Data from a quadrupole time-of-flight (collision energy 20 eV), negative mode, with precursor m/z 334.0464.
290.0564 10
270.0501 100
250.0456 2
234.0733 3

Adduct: [M-H]-
Formula: C14H13ClF3NO3
Fragments: 290.0564 C13H12ClF3NO-, 270.0501 C13H11ClF2NO-, 234.0733 C13H10F2NO-
Smiles: Cc1ccc(C(=O)N2CCC(C(=O)O)(C(F)(F)F)C2)c(Cl)c1
Name: 1-(2-chloro-4-methylbenzoyl)-3-(trifluoromethyl)pyrrolidine-3-carboxylic acid
